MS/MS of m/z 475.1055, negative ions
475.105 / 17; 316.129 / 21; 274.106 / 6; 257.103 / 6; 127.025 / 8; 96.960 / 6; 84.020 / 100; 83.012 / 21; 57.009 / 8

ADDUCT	[M-H]-
FORMULA	C21H22Cl2N6O3
FRAGMENTS	316.129 C14H16N6O3-
SMILES	CCN(CC)c1ccc(C=NNC(=O)c2nonc2N)c(OCc2ccc(Cl)cc2Cl)c1
INSTRUMENT	Orbitrap ID-X
COLLISION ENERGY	NCE 20
